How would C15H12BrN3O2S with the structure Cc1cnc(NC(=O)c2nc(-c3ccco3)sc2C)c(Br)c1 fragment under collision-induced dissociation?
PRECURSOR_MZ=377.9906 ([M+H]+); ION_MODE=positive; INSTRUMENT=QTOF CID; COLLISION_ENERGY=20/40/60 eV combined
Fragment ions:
122.9905 24
138.0376 22 C7H8NS+
164.0169 46 C8H6NOS+
166.0330 60 C8H8NOS+
169.9606 9 C6H5BrN+
192.0123 100
212.9667 15 C7H6BrN2O+
377.9915 58 C15H13BrN3O2S+
